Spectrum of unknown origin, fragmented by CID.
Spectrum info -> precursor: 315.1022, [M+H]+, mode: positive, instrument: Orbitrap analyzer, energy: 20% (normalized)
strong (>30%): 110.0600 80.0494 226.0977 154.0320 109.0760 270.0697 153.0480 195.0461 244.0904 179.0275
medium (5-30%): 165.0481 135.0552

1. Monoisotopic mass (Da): 314.0950
2. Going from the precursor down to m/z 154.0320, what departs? C7H7N5
3. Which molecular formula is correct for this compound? C14H14N6OS
4. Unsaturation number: 11
5. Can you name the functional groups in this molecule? amide, pyridine, thiophene
6. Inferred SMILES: Cc1sc(-n2cnnn2)c(C(=O)NCc2ccccn2)c1C
